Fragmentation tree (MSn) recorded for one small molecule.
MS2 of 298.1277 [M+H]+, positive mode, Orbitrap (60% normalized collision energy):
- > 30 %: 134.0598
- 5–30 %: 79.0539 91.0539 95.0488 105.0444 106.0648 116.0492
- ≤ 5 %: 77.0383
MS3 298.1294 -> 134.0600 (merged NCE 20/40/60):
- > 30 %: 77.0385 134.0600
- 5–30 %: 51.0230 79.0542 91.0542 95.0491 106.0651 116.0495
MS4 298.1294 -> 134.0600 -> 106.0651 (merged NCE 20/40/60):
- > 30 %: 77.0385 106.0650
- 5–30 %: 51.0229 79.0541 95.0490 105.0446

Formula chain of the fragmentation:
C14H20NO6+ -(C6H12O5)-> C8H8NO+ -(CO)-> C7H8N+
From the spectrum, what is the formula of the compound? C14H19NO6. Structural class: Organooxygen compounds / Carbohydrates and carbohydrate conjugates. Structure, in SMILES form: CNc1ccccc1C(=O)OC1OC(C)C(O)C(O)C1O.
